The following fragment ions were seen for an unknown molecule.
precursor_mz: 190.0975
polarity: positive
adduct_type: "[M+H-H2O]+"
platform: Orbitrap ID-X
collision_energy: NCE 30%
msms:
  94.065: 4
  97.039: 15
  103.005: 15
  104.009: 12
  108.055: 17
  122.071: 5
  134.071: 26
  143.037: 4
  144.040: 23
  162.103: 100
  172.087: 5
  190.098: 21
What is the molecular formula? C10H13N3O2
Please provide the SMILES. O=C(O)C1CCCN(c2ncccn2)C1
State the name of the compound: 1-(pyrimidin-2-yl)piperidine-3-carboxylic acid
